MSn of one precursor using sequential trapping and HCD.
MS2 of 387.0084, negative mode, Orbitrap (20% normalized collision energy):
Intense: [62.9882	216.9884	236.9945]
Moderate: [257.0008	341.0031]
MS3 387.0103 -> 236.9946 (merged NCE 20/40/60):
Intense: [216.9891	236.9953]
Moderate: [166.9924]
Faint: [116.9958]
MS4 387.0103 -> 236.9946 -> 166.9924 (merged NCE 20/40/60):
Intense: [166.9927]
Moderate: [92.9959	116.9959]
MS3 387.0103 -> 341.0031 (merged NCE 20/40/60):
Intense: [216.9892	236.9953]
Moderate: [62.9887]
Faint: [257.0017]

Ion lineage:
C9H6F11O4- -(C2H5F3O4)-> C7HF8-
C9H6F11O4- -(CH2O2)-> C8H4F11O2-
Ionized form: [M+HCOO]-
Formula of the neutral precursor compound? C8H5F11O2
What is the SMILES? O=C(O)CCC(F)(F)C(F)(F)C(F)(F)C(F)(F)C(F)(F)F
Proper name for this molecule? 2H,2H,3H,3H-Perfluorooctanoic acid
